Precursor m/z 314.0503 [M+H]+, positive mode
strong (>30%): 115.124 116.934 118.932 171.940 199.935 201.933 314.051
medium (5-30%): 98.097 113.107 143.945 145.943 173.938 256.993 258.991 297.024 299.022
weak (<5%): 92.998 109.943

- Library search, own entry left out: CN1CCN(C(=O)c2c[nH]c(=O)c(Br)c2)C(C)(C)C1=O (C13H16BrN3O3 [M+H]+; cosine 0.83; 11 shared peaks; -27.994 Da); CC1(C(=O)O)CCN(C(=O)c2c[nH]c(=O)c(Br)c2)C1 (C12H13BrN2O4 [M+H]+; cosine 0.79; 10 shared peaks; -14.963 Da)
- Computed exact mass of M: 313.0426
- What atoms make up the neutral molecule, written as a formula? C12H16BrN3O2
- Major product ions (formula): 199.935 C6H3BrNO2+; 171.940 C5H3BrNO+; 115.124 C6H15N2+
- Substructure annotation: amide; secondary amine; pyridine; piperazine; aryl bromide
- SMILES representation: CC1CN(C(=O)c2c[nH]c(=O)c(Br)c2)CC(C)N1
- Instrument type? Bruker timsTOF Pro 2
- CE: 20/40/60 eV combined
- CCS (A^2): 170.5
